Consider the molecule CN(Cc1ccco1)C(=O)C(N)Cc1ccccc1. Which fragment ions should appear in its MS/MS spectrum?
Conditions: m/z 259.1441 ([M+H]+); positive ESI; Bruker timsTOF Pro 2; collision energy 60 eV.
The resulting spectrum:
<peaks>
120.081 | 26
103.054 | 100
97.051 | 21
96.044 | 24
91.055 | 48
82.042 | 17
81.034 | 88
77.039 | 72
</peaks>
Ion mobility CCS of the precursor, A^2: 159.9
